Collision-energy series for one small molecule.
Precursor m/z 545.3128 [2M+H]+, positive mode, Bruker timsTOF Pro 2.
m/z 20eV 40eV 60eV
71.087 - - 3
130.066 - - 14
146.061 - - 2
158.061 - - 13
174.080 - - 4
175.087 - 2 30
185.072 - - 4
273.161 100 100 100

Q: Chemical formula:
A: C16H20N2O2
Q: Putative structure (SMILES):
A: CCC(C)(C)C(=O)NCc1cc(=O)[nH]c2ccccc12
